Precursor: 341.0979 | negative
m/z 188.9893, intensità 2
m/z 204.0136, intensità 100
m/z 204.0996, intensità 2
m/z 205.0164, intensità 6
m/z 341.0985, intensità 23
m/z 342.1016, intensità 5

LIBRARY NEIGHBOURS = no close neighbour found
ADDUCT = [M-H]-
CANDIDATE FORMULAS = C15H19FN2O4S (+0.6 ppm), C17H20ClFO4 (+5.1 ppm), C15H22N2O3S2 (-5.9 ppm); 85 CHNOPSFCl formulas within 10 ppm
FORMULA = C15H19FN2O4S
SMILES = c1cc(F)c(OC)cc1S(=O)(=O)NC(CC)c1c(C)noc1C
INSTRUMENT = Bruker timsTOF Pro 2
COLLISION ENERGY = 20 eV
CCS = 172.0
